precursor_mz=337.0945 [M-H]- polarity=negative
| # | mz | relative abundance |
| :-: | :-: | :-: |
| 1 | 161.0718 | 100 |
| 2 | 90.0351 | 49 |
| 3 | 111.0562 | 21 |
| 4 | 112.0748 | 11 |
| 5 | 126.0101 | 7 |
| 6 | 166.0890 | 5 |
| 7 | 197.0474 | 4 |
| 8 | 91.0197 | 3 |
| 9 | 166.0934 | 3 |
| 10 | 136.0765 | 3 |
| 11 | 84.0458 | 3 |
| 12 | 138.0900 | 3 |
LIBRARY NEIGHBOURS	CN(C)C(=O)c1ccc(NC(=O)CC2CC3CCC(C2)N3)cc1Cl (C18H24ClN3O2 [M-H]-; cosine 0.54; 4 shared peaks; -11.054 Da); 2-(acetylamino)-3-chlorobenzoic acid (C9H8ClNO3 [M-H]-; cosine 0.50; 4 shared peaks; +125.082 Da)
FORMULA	C16H19ClN2O4
FRAGMENTS	197.0474 C9H10ClN2O-; 126.0101 C6H5ClN-; 112.0748 C6H10NO-; 111.0562 C5H7N2O-; 90.0351 C6H4N-
RDBE	8
SMILES	CC(NC(=O)C1CCCC1)C(=O)Nc1ccc(Cl)c(C(=O)O)c1
NAME	2-chloro-5-[2-(cyclopentylformamido)propanamido]benzoic acid
INSTRUMENT	Bruker timsTOF Pro 2
COLLISION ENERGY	60 eV
CCS	186.2
